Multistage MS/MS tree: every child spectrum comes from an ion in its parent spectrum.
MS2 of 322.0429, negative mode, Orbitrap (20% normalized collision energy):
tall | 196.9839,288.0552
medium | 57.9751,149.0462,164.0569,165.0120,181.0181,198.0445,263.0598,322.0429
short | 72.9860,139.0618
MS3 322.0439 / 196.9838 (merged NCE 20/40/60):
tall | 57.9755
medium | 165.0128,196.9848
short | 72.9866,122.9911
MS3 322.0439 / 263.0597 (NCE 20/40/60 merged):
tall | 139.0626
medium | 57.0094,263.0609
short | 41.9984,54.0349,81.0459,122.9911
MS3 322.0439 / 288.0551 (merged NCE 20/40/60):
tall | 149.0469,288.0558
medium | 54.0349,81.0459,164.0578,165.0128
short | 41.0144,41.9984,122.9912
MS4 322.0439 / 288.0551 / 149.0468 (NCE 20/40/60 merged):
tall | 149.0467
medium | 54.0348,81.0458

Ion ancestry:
C12H12N5O2S2-, minus C5H7N3O gives C7H5N2OS2-
C12H12N5O2S2-, minus CHNS gives C11H11N4O2S-
C12H12N5O2S2-, minus H2S gives C12H10N5O2S-
{"adduct": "[M-H]-", "formula": "C12H13N5O2S2", "smiles": "s1cccc1CC(=O)NNC(=S)NC(=O)c1ccnn1C", "name": "1-methyl-N-{[2-(2-thienylacetyl)hydrazino]carbothioyl}-1H-pyrazole-5-carboxamide"}
